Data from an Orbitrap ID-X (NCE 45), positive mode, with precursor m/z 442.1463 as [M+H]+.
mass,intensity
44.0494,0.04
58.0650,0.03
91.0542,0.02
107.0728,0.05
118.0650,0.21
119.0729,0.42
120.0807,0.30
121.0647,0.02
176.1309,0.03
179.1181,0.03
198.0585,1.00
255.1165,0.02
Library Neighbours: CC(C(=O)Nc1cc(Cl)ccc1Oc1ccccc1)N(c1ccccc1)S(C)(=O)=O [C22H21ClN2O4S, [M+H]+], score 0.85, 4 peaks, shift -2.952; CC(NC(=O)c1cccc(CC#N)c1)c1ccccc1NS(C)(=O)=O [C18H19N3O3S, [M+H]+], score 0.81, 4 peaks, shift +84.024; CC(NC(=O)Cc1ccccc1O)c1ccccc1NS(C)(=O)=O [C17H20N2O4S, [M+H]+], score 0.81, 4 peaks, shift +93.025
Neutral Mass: 441.1392
Candidate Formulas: C22H30Cl2NO2P (-0.2 ppm), C19H27N3O5S2 (-0.4 ppm), C16H25F2N3O7S (+2.0 ppm), C13H29FNO12P (-4.8 ppm); 110 CHNOPSFCl formulas within 5 ppm
Formula: C19H27N3O5S2
Fragments: 198.0585 C9H12NO2S+; 120.0807 C8H10N+; 119.0729 C8H9N+
Groups: tertiary amine, aniline nitrogen, sulfonamide, benzene ring
Name: Dofetilide
Smiles: CN(CCOc1ccc(NS(C)(=O)=O)cc1)CCc1ccc(NS(C)(=O)=O)cc1
